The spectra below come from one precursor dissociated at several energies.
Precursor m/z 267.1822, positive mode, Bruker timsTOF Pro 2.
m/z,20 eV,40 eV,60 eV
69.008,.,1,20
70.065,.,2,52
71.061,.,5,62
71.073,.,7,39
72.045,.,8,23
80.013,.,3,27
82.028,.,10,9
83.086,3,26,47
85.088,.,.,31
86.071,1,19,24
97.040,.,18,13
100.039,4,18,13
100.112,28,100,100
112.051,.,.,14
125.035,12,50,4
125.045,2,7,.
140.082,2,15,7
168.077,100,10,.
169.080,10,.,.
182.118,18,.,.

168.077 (C7H10N3O2+) rules the low-energy spectrum, and 100.112 (C6H14N+) rules the high-energy one.
adduct	[M+H]+
fragments	168.077 C7H10N3O2+, 140.082 C6H10N3O+, 125.035 C5H5N2O2+, 112.051 C4H6N3O+, 100.112 C6H14N+, 97.040 C4H5N2O+, 86.071 C3H8N3+, 85.088 C5H11N+
formula	C13H22N4O2
name	3-[3-(dimethylamino)-1,2,4-oxadiazol-5-yl]-N-[1-(propan-2-yl)cyclopropyl]propanamide
smiles	CC(C)C1(NC(=O)CCc2nc(N(C)C)no2)CC1
